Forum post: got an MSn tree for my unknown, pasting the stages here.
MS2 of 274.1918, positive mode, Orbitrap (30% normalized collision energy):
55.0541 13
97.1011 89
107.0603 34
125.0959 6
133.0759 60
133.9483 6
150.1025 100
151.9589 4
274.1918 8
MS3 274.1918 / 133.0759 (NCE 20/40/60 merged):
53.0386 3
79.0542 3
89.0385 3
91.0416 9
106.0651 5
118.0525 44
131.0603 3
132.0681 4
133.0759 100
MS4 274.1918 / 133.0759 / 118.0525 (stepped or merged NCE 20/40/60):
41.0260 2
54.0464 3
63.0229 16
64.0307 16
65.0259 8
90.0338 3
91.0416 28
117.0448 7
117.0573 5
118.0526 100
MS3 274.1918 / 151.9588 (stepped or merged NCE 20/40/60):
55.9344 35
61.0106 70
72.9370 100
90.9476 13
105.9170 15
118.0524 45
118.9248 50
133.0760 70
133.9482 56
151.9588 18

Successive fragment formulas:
C16H24N3O+, minus C8H15NO gives C8H9N2+, minus CH3 gives C7H6N2+
1. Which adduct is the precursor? [M+H]+
2. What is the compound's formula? C16H23N3O
3. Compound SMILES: CC1(C)CCC(C(=O)NC2(c3ncccn3)CCC2)C1
